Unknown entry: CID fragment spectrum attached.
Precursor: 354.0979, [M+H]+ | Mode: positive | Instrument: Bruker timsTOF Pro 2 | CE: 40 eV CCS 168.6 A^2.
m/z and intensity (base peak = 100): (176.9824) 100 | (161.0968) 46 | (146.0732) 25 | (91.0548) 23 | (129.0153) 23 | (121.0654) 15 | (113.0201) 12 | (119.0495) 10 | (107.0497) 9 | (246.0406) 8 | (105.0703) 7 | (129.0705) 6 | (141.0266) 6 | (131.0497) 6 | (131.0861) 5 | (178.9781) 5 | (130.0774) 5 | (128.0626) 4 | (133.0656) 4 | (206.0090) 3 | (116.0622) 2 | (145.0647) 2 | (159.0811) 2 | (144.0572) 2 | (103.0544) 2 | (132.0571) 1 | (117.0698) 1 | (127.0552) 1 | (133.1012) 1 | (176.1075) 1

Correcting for [M+H]+, the parent compound comes out at 354.0979 - 1.0073 = 353.0906 Da.
Accurate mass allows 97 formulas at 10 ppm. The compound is C17H17F2NO3S (+2.6 ppm, 9 rings plus double bonds).
What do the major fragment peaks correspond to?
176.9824 C6H3F2O2S+, loss of C11H15NO
146.0732 C10H10O+, loss of C7H8F2NO2S
119.0495 C8H7O+, loss of C9H11F2NO2S
113.0201 C6H3F2+, loss of C11H15NO3S
107.0497 C7H7O+, loss of C10H11F2NO2S
Pieces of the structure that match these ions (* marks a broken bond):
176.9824 *S(=O)(=O)c1c(F)cccc1F
119.0495 *C(*)c1ccccc1OC
113.0201 *c1c(F)cccc1F
107.0497 *c1ccccc1OC
Hit: 1-(2,6-difluorobenzenesulfonyl)-3-(2-methoxyphenyl)pyrrolidine, C17H17F2NO3S, COc1ccccc1C1CCN(S(=O)(=O)c2c(F)cccc2F)C1
